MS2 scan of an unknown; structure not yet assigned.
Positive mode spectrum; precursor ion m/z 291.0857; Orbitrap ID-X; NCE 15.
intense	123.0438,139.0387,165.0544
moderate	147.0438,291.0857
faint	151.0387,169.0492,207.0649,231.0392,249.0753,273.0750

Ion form [M+H]+; neutral M computed as 291.0857 - 1.0073 = 290.0784.
Only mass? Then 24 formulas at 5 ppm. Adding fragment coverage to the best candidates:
C13H16F2O3S -1.4 ppm, 99%
C15H14O6 -2.1 ppm, 99%
C8H11FN6O5 +3.2 ppm, 99%
Candidate C15H14O6 preferred (-2.1 ppm, RDBE 9); candidates such as C13H16F2O3S achieve the same coverage only with more heteroatom kinds.
Can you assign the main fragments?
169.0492 C8H9O4+, loss of C7H6O2
165.0544 C9H9O3+, loss of C6H6O3
151.0387 C8H7O3+, loss of C7H8O3
147.0438 C9H7O2+, loss of C6H8O4
139.0387 C7H7O3+, loss of C8H8O3
123.0438 C7H7O2+, loss of C8H8O4
Compound: (+)-catechin. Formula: C15H14O6. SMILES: Oc1cc(O)c2c(c1)OC(c1ccc(O)c(O)c1)C(O)C2.
Some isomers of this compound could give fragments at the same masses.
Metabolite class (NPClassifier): Shikimates and Phenylpropanoids / Flavonoids
Reported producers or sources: Camellia sinensis, Vitis vinifera, Malus pumila, among others
